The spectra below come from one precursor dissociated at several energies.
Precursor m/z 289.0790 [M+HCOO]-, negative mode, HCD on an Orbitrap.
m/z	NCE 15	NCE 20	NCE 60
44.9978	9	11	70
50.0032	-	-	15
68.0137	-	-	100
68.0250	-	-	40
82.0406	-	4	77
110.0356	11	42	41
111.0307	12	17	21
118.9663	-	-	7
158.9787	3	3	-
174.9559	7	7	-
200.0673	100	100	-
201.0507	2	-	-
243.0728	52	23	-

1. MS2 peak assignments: 243.0728 C8H11N4O5-, 200.0673 C7H10N3O4-, 111.0307 C3H3N4O-, 110.0356 C4H4N3O-, 82.0406 C3H4N3-, 68.0250 C2H2N3-
2. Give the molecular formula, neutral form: C8H12N4O5
3. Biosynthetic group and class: Carbohydrates > Nucleosides
4. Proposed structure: O=c1nc(N)ncn1C1OC(CO)C(O)C1O
5. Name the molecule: 5-azacytidine
6. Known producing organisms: Streptomyces sparsogenes
